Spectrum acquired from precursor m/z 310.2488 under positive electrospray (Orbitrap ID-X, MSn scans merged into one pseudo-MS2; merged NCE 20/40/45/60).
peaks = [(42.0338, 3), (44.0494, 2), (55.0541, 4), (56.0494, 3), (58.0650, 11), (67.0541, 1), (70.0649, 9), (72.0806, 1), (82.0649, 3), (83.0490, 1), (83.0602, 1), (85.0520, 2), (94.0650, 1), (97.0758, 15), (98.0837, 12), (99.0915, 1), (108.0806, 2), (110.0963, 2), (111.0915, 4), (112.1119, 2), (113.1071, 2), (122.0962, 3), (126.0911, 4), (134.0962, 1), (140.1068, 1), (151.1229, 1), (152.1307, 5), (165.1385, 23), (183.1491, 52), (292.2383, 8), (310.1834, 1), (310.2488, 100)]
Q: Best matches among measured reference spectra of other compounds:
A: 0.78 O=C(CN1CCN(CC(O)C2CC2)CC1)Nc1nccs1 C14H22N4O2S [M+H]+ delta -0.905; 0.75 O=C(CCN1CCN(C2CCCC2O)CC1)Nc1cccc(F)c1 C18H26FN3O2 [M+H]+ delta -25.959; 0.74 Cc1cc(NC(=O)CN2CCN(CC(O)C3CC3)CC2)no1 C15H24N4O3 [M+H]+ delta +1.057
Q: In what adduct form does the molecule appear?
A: [M+H]+
Q: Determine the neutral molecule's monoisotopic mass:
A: 309.2416
Q: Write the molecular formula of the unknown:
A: C17H31N3O2
Q: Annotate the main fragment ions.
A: 183.1491 C10H19N2O+; 165.1385 C10H17N2+; 98.0837 C5H10N2+; 97.0758 C5H9N2+; 58.0650 C3H8N+
Q: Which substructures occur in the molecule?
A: amide, alcohol, tertiary amine, piperazine
Q: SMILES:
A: C1CCCN(C(=O)CN2CCN(CC(O)C3CC3)CC2)CC1
